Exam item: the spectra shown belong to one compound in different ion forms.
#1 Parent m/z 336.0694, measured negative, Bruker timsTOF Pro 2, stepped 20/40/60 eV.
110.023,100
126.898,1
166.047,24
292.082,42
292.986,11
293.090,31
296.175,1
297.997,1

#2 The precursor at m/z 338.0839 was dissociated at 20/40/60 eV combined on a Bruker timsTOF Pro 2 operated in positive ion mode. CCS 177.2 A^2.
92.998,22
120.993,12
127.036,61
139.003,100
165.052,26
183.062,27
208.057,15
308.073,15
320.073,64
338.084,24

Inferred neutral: 337.0767 from 336.0694 as [M-H]-, 337.0766 from 338.0839 as [M+H]+
Q: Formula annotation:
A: C16H13F2NO5
Q: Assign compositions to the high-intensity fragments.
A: from the [M+H]+ precursor, 320.073 C16H12F2NO4+; 208.057 C11H8F2NO+; 183.062 C10H9F2O+; 165.052 C10H7F2+; 127.036 C7H5F2+
Q: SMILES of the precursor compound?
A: C(=O)(O)c1coc(C(=O)NC2CCOC2c2ccc(F)c(F)c2)c1
